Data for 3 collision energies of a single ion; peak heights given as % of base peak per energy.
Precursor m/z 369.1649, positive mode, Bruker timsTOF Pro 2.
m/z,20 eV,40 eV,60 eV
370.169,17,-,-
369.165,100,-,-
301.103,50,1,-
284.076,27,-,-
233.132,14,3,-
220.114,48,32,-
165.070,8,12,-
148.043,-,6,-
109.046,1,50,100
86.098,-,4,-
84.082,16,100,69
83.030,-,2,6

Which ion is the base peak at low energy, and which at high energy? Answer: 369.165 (C18H26FN2O3S+) and 109.046 (C7H6F+), respectively.
adduct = [M+H]+
fragments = 301.103 C13H18FN2O3S+, 284.076 C13H15FNO3S+, 220.114 C13H15FNO+, 109.046 C7H6F+, 84.082 C5H10N+
formula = C18H25FN2O3S
name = N-cyclopentyl-1-[2-(4-fluorophenyl)acetyl]piperidine-3-sulfonamide
smiles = O=C(Cc1ccc(F)cc1)N1CCCC(S(=O)(=O)NC2CCCC2)C1
